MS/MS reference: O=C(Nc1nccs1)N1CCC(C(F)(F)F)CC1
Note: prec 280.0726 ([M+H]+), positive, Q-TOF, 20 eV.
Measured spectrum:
126.9968 <100>, 280.0730 <97>, 154.0846 <80>, 180.0637 <51>, 117.0516 <3>
